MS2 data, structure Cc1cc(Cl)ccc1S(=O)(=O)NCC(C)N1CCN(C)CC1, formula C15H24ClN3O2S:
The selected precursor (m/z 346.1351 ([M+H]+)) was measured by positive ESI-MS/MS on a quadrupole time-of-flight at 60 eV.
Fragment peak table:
70.066 7 C4H8N+
84.081 7 C5H10N+
89.039 25 C7H5+
98.085 6 C5H10N2+
98.097 4 C6H12N+
99.000 11
101.108 7 C5H13N2+
125.016 100
127.124 6 C7H15N2+
Collision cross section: 177.3
